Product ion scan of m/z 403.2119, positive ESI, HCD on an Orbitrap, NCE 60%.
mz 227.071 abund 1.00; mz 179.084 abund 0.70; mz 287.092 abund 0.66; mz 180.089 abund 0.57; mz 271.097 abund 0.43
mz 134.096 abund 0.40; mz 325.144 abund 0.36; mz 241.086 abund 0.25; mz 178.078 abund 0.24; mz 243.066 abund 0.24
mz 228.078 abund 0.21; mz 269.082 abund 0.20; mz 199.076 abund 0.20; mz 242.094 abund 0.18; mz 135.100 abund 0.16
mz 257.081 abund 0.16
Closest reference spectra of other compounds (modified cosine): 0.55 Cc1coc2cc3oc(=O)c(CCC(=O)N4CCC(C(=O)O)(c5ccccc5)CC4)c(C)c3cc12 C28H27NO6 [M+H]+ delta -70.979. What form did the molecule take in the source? [M+H]+. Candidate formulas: C15H32ClFN4O5 (+0.2 ppm), C23H30O6 (+1.0 ppm), C11H31ClN10O2S (+1.4 ppm), C17H31N4O5P (+3.5 ppm); 48 CHNOPSFCl formulas within 5 ppm. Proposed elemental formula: C23H30O6. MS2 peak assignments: 325.144 C20H21O4+; 287.092 C16H15O5+; 271.097 C16H15O4+; 269.082 C16H13O4+; 257.081 C15H13O4+; 242.094 C15H14O3+; 241.086 C15H13O3+. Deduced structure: COc1cc2c(c(O)c1OC)-c1c(cc(OC)c(OC)c1OC)CC(C)C(C)C2. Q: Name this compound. Schisanhenol. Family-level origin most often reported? Schisandraceae.
